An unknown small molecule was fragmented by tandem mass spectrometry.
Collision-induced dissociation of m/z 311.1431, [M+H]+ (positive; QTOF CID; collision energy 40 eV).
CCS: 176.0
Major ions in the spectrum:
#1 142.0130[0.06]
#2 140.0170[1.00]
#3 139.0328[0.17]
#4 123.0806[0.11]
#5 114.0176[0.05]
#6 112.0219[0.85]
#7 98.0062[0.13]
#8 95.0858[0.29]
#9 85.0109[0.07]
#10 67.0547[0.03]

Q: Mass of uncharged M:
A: 310.1351
Q: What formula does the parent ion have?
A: C15H23N2O3S+
Q: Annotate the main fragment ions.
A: 140.0170 C6H6NOS+; 139.0328 C6H7N2S+; 123.0806 C8H11O+; 112.0219 C5H6NS+; 98.0062 C4H4NS+; 95.0858 C7H11+
Q: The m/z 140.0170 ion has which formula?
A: C6H6NOS+
Q: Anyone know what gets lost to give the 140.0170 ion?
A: C9H17NO2
Q: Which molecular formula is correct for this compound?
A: C15H22N2O3S
Q: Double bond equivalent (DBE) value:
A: 6
Q: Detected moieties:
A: ester; amide; methoxy; thiazole
Q: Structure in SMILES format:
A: COC(=O)C1CCCCCC1NC(=O)CCc1cscn1
